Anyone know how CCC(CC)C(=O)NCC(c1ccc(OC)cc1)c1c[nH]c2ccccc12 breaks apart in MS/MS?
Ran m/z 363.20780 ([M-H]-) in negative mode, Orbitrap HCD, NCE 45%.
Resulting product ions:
41.99794; I=76 / 114.09164; I=369 / 220.07590; I=999 / 221.08350; I=23
